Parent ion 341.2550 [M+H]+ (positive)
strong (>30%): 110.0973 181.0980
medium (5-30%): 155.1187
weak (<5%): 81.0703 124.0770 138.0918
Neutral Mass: 340.2474
Formula: C17H32N4O3
Fragments: 181.0980 C9H13N2O2+; 155.1187 C8H15N2O+; 110.0973 C7H12N+
Smiles: CCCNC(=O)NC(=O)CNC1(C(=O)N(CC)CC)CCCCC1
Name: N,N-diethyl-1-({2-oxo-2-[(propylcarbamoyl)amino]ethyl}amino)cyclohexane-1-carboxamide
Instrument: Bruker timsTOF Pro 2
Collision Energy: 40 eV
Ccs: 190.0
